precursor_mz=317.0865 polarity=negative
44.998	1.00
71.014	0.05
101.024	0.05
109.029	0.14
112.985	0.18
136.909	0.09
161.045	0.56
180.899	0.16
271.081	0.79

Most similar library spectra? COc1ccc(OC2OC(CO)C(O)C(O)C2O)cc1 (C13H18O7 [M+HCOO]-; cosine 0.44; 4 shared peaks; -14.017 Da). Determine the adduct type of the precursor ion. [M+HCOO]-. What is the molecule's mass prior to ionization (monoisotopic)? 272.0896. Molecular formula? C12H16O7. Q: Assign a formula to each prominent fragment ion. 271.081 C12H15O7-, 161.045 C6H9O5-, 109.029 C6H5O2-, 101.024 C4H5O3-, 71.014 C3H3O2-, 44.998 CHO2-. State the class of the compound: Organooxygen compounds / Carbohydrates and carbohydrate conjugates. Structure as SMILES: OC1C(O)C(CO)OC(Oc2ccc(O)cc2)C1O. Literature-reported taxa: Arctostaphylos uva-ursi, Pyrus communis and others. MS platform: Orbitrap ID-X. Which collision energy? NCE 15.
